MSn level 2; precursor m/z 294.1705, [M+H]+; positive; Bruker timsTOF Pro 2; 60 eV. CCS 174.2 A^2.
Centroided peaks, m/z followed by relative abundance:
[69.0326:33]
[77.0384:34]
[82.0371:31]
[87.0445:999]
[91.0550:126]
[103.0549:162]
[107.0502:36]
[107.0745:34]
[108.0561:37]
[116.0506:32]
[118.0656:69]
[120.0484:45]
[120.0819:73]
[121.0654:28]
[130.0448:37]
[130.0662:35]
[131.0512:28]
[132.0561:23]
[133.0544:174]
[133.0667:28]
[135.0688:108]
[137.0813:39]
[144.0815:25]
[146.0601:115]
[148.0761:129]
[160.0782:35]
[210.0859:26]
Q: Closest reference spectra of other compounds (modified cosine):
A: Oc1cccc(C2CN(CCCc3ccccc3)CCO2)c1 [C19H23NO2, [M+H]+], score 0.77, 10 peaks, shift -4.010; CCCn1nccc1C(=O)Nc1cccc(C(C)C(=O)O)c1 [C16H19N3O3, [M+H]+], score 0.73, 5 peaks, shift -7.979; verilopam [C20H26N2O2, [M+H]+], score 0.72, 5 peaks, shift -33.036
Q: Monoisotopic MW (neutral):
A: 293.1627
Q: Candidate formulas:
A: C16H23NO4 (+1.8 ppm), C13H24FNO5 (-2.1 ppm), C11H24ClN5O2 (+4.7 ppm); 14 CHNOPSFCl formulas within 10 ppm
Q: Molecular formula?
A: C16H23NO4
Q: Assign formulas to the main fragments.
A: 133.0544 C8H7NO+, 103.0549 C8H7+, 87.0445 C4H7O2+
Q: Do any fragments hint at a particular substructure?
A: 91.0550 = benzyl/tropylium
Q: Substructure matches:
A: ester; phenol; tertiary amine; benzene ring; morpholine
Q: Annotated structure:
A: CCOC(=O)CCCN1CCOC(c2cccc(O)c2)C1
